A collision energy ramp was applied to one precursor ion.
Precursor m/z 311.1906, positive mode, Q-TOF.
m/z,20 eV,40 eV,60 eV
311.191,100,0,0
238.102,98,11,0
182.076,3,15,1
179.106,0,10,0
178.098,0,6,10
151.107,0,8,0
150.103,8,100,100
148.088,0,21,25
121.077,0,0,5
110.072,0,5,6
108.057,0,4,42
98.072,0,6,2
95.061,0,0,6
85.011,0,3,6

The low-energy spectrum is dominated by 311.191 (C15H27N4OS+), the high-energy spectrum by 150.103 (C8H12N3+).
ADDUCT: [M+H]+
FORMULA: C15H26N4OS
SMILES: CCN(CC)CCSC1CCCN(c2cnn(C)c2)C1=O
NAME: 3-{[2-(diethylamino)ethyl]sulfanyl}-1-(1-methyl-1H-pyrazol-4-yl)piperidin-2-one
